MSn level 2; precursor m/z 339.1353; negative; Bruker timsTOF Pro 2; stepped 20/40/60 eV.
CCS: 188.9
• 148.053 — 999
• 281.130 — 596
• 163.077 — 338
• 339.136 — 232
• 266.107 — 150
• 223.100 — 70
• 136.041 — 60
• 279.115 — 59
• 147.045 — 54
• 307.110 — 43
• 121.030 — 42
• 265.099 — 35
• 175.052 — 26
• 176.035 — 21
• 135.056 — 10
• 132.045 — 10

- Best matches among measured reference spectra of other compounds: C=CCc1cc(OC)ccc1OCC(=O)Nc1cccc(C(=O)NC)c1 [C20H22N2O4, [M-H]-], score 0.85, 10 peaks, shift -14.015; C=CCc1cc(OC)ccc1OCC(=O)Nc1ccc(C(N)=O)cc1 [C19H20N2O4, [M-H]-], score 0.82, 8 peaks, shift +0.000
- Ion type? [M-H]-
- Formulas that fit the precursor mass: C11H22ClFN6O3 (-0.1 ppm), C19H20N2O4 (+0.8 ppm), C9H18F2N8O4 (+2.0 ppm), C14H29ClN2OS2 (+4.7 ppm), C18H23F2O2P (+6.5 ppm); 64 CHNOPSFCl formulas within 10 ppm
- What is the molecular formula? C19H20N2O4
- Formula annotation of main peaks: 281.130 C17H17N2O2-, 163.077 C10H11O2-, 148.053 C9H8O2-
- Annotated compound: 3-{2-[2-methoxy-4-(prop-2-en-1-yl)phenoxy]acetamido}benzamide
- SMILES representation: c1ccc(NC(=O)COc2ccc(CC=C)cc2OC)cc1C(N)=O
